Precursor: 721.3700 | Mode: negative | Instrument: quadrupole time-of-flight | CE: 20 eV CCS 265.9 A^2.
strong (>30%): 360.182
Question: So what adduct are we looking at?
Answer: [2M-H]-
Question: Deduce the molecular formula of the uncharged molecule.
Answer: C20H27NO5
